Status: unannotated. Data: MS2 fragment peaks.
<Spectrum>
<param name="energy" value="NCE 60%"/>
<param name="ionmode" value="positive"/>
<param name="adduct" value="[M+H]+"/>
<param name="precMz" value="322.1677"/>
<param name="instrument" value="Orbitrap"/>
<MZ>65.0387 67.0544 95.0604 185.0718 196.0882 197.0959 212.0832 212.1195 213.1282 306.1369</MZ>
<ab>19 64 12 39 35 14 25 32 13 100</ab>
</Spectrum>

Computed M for [M+H]+: 322.1677 - 1.0073 = 321.1604
Candidates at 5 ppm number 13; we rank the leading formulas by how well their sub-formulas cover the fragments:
C18H19N5O +4.6 ppm, 100%
C10H21ClFN9 +3.7 ppm, 86%
C15H20FN5O2 +1.0 ppm, 83%
C15H28FNOS2 +2.5 ppm, 63%
C16H24N3O2P -0.6 ppm, 54%
Note: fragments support C18H19N5O best. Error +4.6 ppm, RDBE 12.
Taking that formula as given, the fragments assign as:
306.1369 C17H16N5O+, loss of CH4
212.1195 C13H14N3+, loss of C5H6N2O
212.0832 C12H10N3O+, loss of C6H10N2
185.0718 C11H9N2O+, loss of C7H11N3
95.0604 C5H7N2+, loss of C13H13N3O
67.0544 C5H7+, loss of C13H13N5O
65.0387 C5H5+, loss of C13H15N5O
With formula C18H19N5O, the structure that explains the spectrum is Cc1ccc(Oc2ccc(Nc3cc(C(C)C)ncn3)cc2)nn1.
